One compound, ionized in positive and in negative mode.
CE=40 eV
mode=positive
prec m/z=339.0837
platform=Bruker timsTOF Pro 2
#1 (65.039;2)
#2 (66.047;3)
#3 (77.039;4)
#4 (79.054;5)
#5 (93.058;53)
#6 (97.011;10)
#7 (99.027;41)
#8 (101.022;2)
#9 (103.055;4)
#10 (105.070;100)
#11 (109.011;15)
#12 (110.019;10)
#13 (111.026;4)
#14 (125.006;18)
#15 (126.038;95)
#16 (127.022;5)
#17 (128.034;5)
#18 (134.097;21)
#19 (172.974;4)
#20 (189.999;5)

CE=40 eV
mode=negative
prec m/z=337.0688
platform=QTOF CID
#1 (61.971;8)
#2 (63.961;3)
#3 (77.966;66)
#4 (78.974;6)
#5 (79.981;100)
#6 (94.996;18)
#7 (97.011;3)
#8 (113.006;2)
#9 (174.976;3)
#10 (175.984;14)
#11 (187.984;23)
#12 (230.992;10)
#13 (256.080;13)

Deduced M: 338.0764 from 339.0837 as [M+H]+, 338.0761 from 337.0688 as [M-H]-.
Give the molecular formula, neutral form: C15H18N2O3S2
Annotate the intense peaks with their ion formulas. from the [M-H]- precursor, 187.984 C6H6NO2S2-; 175.984 C5H6NO2S2-; 94.996 C5H3S-; 79.981 H2NO2S-; 77.966 NO2S-
Inferred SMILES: Cc1ccc(CC(=O)NCCc2ccc(S(N)(=O)=O)s2)cc1
